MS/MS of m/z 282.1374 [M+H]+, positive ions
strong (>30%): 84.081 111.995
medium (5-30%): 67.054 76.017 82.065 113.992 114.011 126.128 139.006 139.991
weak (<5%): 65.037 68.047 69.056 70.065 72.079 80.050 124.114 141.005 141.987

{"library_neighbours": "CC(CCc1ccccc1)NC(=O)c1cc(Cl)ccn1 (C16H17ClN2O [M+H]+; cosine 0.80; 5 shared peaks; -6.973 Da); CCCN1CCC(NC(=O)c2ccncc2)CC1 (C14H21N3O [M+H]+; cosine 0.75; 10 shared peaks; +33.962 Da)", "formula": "C14H20ClN3O", "name": "4-chloro-N-[1-(propan-2-yl)piperidin-4-yl]pyridine-2-carboxamide", "smiles": "CC(C)N1CCC(NC(=O)c2cc(Cl)ccn2)CC1", "instrument": "Bruker timsTOF Pro 2", "collision_energy": "60 eV", "ccs": "165.3"}
